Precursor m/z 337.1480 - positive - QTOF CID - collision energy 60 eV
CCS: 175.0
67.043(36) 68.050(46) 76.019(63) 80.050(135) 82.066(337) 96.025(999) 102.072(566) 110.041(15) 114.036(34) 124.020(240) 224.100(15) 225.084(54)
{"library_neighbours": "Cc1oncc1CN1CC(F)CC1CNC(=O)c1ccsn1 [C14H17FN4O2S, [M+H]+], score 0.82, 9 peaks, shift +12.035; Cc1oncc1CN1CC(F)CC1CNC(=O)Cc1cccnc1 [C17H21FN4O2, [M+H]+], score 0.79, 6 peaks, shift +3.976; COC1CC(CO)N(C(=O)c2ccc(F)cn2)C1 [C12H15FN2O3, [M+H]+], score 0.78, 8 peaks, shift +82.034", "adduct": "[M+H]+", "formula": "C16H18F2N4O2", "fragments": "225.084 C11H11F2N2O+; 124.020 C6H3FNO+; 102.072 C5H9FN+; 82.066 C5H8N+; 68.050 C4H6N+; 67.043 C4H5N+", "smiles": "Cc1oncc1CN1CC(F)CC1CNC(=O)c1ccc(F)cn1"}
